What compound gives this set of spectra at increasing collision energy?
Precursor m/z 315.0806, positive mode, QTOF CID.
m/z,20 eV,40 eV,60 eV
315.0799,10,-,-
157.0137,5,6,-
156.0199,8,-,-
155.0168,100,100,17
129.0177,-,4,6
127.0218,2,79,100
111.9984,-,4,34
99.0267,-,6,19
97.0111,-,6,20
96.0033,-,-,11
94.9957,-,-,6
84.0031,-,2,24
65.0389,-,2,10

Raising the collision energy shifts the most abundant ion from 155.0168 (C7H7O2S+) to 127.0218 (C6H7OS+).
Adduct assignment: [M+H]+. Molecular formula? C16H14N2O3S. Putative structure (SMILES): COC(=O)c1ccc(Cn2cnc3ccc(C)cc3c2=O)s1.
